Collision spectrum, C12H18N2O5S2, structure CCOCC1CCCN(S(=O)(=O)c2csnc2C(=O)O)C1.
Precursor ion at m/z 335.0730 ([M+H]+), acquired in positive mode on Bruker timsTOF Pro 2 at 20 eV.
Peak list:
strong (>30%): 245.0423 [C9H13N2O2S2+] 335.0735 [C12H19N2O5S2+]
medium (5-30%): 190.9954 [C5H7N2O2S2+] 289.0318 [C10H13N2O4S2+] 271.0203 [C10H11N2O3S2+] 97.0892 [C6H11N+] 234.9847 [C6H7N2O4S2+] 291.0844 [C11H19N2O3S2+] 96.0814 [C6H10N+] 220.9695 [C5H5N2O4S2+] 317.0639 [C12H17N2O4S2+] 81.0710 [C6H9+]
weak (<5%): 273.0349 [C10H13N2O3S2+] 181.0816 202.9597 [C5H3N2O3S2+] 112.0754 [C6H10NO+]
CCS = 163.7
